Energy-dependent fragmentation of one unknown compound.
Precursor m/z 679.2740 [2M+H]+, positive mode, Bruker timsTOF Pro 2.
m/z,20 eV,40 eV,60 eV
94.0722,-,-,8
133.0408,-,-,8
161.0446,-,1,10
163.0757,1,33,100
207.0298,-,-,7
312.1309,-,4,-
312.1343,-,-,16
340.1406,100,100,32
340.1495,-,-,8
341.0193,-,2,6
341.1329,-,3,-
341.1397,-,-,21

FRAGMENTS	340.1406 C17H18N5O3+
FORMULA	C17H17N5O3
SMILES	Cn1nnc2cc(C(=O)NCc3ccc4c(c3)OCCCO4)cnc21
